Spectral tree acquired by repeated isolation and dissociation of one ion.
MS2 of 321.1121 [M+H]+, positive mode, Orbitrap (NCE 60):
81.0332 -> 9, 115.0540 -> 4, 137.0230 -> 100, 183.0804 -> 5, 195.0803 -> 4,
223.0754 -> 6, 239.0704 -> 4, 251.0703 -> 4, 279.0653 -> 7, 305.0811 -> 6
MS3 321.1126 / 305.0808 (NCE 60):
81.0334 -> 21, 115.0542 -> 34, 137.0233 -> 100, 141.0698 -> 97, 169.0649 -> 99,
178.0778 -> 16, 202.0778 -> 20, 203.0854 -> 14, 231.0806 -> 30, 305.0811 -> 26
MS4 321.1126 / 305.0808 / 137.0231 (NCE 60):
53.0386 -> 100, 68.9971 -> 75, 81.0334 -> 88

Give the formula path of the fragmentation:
C20H17O4+, minus CH4 gives C19H13O4+
- What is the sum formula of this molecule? C20H16O4
- From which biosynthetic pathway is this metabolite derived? Shikimates and Phenylpropanoids; Isoflavonoids
- Top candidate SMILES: CC1(C)C=Cc2cc(-c3coc4cc(O)ccc4c3=O)ccc2O1
- Common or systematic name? Corylin
